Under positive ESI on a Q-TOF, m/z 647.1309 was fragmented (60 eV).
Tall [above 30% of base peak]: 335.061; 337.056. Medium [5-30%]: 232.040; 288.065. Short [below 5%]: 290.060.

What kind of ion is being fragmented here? [2M+Na]+
neutral_monoisotopic_mass: 312.0699
Top-ranked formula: C14H17ClN2O2S
Total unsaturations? 7
Candidate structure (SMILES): CSC(C)C(=O)Nc1cc(N2CCCC2=O)ccc1Cl
